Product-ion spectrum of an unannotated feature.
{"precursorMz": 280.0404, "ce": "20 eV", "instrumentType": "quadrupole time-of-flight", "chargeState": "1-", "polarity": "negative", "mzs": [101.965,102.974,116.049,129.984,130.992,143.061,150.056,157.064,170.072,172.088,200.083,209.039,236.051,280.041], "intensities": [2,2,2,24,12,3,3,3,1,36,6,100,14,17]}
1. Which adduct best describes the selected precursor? [M-H]-
2. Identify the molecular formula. C11H11N3O4S
3. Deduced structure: CN(c1ccccc1C(=O)O)S(=O)(=O)c1cn[nH]c1
4. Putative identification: 2-(N-methyl-1H-pyrazole-4-sulfonamido)benzoic acid
